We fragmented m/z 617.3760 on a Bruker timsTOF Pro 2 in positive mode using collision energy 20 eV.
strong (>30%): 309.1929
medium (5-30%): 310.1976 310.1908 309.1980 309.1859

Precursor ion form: [2M+H]+
Neutral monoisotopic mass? 308.1848
Molecular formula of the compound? C15H24N4O3
Precursor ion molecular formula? C30H49N8O6+
Which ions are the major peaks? 309.1929 C15H25N4O3+
